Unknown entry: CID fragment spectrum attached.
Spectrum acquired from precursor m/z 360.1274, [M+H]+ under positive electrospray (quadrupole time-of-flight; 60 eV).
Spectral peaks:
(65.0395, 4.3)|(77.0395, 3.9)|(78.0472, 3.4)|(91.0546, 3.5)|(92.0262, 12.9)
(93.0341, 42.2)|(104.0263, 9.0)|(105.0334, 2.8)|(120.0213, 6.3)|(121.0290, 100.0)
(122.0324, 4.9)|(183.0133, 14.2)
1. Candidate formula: C19H21NO4S
2. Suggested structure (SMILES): COc1ccc2c(c1)CCN(C(=O)c1ccc(S(C)(=O)=O)cc1)CC2
